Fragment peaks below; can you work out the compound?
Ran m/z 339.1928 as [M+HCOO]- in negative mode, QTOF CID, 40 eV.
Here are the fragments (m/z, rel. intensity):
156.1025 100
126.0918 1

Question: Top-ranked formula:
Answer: C16H26N2O3
Question: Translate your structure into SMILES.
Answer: CCc1noc(CC)c1CNC(=O)C1CCCOC1CC
